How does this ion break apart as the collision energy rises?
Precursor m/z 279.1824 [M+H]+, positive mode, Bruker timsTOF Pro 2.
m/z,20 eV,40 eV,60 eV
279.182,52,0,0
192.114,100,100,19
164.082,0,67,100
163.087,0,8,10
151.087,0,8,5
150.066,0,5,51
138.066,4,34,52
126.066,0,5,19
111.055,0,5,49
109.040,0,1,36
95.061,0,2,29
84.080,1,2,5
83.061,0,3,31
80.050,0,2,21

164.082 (C8H10N3O+) becomes the base peak at high energy, while 192.114 (C10H14N3O+) holds that role at low energy.
Formula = C14H22N4O2
Smiles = N(C1CCOC1)C1CCCN(c2nccn(C)c2=O)C1
